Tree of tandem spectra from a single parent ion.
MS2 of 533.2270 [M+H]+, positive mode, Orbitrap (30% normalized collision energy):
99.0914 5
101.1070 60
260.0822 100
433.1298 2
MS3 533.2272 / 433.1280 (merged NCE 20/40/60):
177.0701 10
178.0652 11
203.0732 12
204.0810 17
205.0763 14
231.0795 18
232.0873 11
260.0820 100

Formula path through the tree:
C29H28F3N6O+, minus C5H12N2 gives C24H16F3N4O+
Molecular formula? C29H27F3N6O
Output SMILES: Cc1ccc(C(=O)Nc2ccc(CN3CCN(C)CC3)c(C(F)(F)F)c2)cc1C#Cc1cnc2[nH]ncc2c1
